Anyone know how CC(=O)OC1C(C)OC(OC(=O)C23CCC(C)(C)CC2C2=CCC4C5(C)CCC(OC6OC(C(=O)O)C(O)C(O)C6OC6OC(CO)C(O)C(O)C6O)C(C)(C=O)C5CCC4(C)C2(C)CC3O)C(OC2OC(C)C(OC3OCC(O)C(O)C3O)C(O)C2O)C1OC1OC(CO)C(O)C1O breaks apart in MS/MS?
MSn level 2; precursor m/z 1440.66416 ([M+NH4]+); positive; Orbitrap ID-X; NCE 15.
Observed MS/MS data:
111.04385  25
189.07570  100 "C8H13O5+"
321.11896  18
335.13327  53
